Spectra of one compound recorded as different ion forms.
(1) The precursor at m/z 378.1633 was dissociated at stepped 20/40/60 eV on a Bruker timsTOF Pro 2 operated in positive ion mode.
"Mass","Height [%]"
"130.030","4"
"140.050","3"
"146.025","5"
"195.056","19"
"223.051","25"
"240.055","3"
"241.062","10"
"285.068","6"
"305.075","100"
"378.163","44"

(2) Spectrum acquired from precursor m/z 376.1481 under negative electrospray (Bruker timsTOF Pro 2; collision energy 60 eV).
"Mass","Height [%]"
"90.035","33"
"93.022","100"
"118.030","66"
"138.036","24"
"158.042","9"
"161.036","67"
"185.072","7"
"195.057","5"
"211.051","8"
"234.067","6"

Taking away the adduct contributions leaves 377.1560 from 378.1633 as [M+H]+; 377.1554 from 376.1481 as [M-H]-.
formula	C19H21F2N3O3
fragments	from the [M-H]- precursor, 161.036 C8H5N2O2-; 138.036 C7H5FNO-; 118.030 C7H4NO-; 93.022 C5H3NO-; 90.035 C6H4N-
smiles	C(C)(C)(C)NC(=O)c1ccccc1NC(=O)c1ccnc(OCC(F)F)c1
